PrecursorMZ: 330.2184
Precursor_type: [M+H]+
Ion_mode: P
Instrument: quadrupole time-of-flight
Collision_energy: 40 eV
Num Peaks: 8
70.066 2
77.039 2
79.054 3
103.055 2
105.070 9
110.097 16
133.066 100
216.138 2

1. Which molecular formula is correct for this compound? C19H27N3O2
2. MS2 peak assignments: 133.066 C9H9O+; 110.097 C7H12N+; 105.070 C8H9+
3. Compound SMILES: CCc1ccc(C(=O)N2CCC(N3CCCC3C(N)=O)CC2)cc1
